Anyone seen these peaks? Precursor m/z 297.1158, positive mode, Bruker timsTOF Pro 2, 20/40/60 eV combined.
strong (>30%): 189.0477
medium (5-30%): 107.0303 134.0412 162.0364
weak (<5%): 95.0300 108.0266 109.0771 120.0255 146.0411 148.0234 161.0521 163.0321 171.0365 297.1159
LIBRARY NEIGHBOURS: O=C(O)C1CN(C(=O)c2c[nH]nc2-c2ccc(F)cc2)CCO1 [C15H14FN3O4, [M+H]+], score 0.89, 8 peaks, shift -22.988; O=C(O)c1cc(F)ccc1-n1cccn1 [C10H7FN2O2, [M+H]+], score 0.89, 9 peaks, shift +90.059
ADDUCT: [M+H]+
FORMULA: C16H13FN4O
SMILES: Cc1ncccc1NC(=O)c1cc(F)ccc1-n1cccn1
